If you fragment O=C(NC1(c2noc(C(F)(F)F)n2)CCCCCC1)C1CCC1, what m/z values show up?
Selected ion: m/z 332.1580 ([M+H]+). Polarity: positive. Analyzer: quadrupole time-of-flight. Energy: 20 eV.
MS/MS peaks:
#1 pic 83.0493 / 19 C5H7O+
#2 pic 100.0763 / 54 C5H10NO+
#3 pic 112.1128 / 37 C7H14N+
#4 pic 120.0815 / 3
#5 pic 194.1541 / 9 C12H20NO+
#6 pic 233.0898 / 8 C10H12F3N2O+
#7 pic 250.1165 / 100 C10H15F3N3O+
#8 pic 332.1583 / 39 C15H21F3N3O2+
Ion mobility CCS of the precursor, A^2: 171.7
